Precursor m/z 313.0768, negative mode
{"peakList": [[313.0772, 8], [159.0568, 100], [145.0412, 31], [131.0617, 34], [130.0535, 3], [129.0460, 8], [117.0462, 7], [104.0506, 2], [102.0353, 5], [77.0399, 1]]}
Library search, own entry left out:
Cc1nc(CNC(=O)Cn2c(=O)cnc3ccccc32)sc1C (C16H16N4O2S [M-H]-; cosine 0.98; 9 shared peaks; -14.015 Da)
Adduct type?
[M-H]-
Top-ranked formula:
C15H14N4O2S
Parent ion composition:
C15H13N4O2S-
Product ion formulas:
159.0568 C9H7N2O-; 145.0412 C8H5N2O-; 131.0617 C8H7N2-
Identify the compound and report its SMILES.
Cc1cnc(CNC(=O)Cn2c(=O)cnc3ccccc32)s1
Any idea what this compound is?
N-[(5-methyl-1,3-thiazol-2-yl)methyl]-2-(2-oxo-1,2-dihydroquinoxalin-1-yl)acetamide
Instrument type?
Bruker timsTOF Pro 2
Energy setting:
stepped 20/40/60 eV
CCS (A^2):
171.0
